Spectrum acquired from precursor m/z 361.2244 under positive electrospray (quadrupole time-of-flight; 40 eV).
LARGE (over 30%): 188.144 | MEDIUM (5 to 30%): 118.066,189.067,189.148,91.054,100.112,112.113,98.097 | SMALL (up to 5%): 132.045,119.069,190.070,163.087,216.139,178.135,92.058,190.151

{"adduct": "[M+H]+", "precursor_ion": "C19H29N4O3+", "formula": "C19H28N4O3", "smiles": "CCNC(=O)NC(=O)CNC(C(=O)N1CCC(C)CC1)c1ccccc1"}
